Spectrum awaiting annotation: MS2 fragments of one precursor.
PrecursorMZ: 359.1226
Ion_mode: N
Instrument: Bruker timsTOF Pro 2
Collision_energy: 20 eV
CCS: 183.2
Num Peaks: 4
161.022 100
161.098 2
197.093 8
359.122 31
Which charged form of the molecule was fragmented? [M-H]-
Predicted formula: C16H19F3N2O4
SMILES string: C(C(=O)NCCOc1ccc(C(F)(F)F)cc1)N1CCCC1C(=O)O
